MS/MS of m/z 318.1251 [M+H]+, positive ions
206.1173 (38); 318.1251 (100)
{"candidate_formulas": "C10H24ClN3O4S (+0.7 ppm), C17H20NO3P (-0.8 ppm), C18H20ClNO2 (-1.4 ppm), C14H21FNO4P (-4.4 ppm); 27 CHNOPSFCl formulas within 5 ppm", "formula": "C18H20ClNO2", "fragments": "206.1173 C12H16NO2+", "name": "4-(4-chlorophenyl)-1,7,7-trimethyl-4,6,7,8-tetrahydro-2,5(1H,3H)-quinolinedione", "smiles": "C12=C(CC(C)(C)CC1=O)N(C)C(=O)CC2c1ccc(Cl)cc1", "instrument": "Orbitrap ID-X", "collision_energy": "20% (normalized)"}
